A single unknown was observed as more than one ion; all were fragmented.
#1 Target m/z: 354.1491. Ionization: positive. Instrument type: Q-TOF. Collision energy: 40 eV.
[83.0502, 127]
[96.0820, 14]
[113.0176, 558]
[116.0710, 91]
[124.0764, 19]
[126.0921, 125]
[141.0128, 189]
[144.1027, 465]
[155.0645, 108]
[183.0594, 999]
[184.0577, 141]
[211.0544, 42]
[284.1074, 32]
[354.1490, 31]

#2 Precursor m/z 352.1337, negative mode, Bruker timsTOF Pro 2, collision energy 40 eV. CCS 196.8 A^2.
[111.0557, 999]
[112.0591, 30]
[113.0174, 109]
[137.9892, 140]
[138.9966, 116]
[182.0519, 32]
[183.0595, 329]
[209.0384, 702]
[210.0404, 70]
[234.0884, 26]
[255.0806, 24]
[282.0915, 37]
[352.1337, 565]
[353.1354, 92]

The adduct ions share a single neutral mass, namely 353.1418 from 354.1491 as [M+H]+, 353.1410 from 352.1337 as [M-H]-.
1. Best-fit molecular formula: C16H23N3O4S
2. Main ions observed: from the [M-H]- precursor, 209.0384 C9H9N2O2S-, 183.0595 C8H11N2OS-, 138.9966 C5H3N2OS-, 137.9892 C5H2N2OS-, 113.0174 C4H5N2S-
3. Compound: N-[4-(2-{2,9-dioxa-6-azaspiro[4.5]decan-6-yl}-2-oxoethyl)-1,3-thiazol-2-yl]-2-methylpropanamide
4. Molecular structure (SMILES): CC(C)C(=O)Nc1nc(CC(=O)N2CCOCC23CCOC3)cs1
